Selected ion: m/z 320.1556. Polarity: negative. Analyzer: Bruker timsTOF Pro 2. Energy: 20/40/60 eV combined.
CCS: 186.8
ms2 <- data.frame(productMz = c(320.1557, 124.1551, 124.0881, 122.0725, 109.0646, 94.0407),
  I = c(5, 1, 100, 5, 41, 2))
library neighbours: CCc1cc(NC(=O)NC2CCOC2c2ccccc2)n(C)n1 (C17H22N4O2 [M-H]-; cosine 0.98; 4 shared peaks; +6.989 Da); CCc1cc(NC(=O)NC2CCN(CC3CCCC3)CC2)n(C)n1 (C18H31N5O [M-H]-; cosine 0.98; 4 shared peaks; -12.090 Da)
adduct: [M-H]-
neutral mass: 321.1623
formula: C15H23N5OS
smiles: CCc1cc(NC(=O)NC(C)(CC)c2nc(C)cs2)n(C)n1
